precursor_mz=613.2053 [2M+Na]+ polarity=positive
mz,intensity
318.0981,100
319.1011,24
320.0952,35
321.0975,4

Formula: C14H18ClN3O2
Precursor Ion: C28H36Cl2N6NaO4+
Instrument: Bruker timsTOF Pro 2
Collision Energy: stepped 20/40/60 eV
Ccs: 241.2
